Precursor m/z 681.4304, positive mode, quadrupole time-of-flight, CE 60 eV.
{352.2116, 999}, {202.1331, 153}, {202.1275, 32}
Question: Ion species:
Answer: [2M+Na]+
Question: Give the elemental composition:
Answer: C18H27N5O
Question: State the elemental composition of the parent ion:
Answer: C36H54N10NaO2+
Question: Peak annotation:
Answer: 352.2116 C18H27N5NaO+; 202.1331 C12H16N3+
Question: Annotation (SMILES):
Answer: Cc1cc(C)n(CC2CCCN2C(=O)c2cc(CC(C)C)n[nH]2)n1
